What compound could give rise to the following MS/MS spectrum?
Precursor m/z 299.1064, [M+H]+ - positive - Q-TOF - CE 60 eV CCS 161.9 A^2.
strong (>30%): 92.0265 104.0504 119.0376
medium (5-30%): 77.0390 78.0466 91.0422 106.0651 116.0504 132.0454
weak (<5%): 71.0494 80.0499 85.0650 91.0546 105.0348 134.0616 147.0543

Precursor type [M+H]+; M(neutral) = 299.1064 - 1.0073 = 298.0991 Da.
Of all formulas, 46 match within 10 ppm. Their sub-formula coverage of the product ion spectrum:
C13H18N2O4S +1.3 ppm, 100%
C16H15ClN4 +2.0 ppm, 100%
C14H14N6S -3.2 ppm, 100%
Fragments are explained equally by C13H18N2O4S and C16H15ClN4; identified formula C13H18N2O4S (+1.3 ppm, RDBE 6).
MS2 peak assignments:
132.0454 C8H6NO+, loss of C5H13NO3S
119.0376 C7H5NO+, loss of C6H14NO3S
116.0504 C8H6N+, loss of C5H13NO4S
106.0651 C7H8N+, loss of C6H11NO4S
104.0504 C7H6N+, loss of C6H13NO4S
92.0265 C6H4O+, loss of C7H15N2O3S
91.0422 C6H5N+, loss of C7H14NO4S
78.0466 C6H6+, loss of C7H13N2O4S
77.0390 C6H5+, loss of C7H14N2O4S; phenyl
Observed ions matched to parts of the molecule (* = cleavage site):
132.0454 *CNC(=O)c1ccccc1*
91.0422 *Nc1ccccc1*
78.0466 *c1ccccc1*
77.0390 *c1ccccc1*
Top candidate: 2-methanesulfonamido-N-[(oxolan-2-yl)methyl]benzamide, C13H18N2O4S, SMILES CS(=O)(=O)Nc1ccccc1C(=O)NCC1CCCO1
